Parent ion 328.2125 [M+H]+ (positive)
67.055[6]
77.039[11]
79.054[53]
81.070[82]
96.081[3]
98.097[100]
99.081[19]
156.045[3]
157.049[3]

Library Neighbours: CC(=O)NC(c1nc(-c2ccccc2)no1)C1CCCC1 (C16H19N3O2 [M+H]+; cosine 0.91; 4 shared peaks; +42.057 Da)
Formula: C17H29NO5
Fragments: 98.097 C6H12N+, 81.070 C6H9+, 79.054 C6H7+
Smiles: COC(=O)C1(N(C)C(=O)C(C)OCC2CCCCO2)CCCC1
Instrument: Bruker timsTOF Pro 2
Collision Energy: 60 eV
Ccs: 175.3
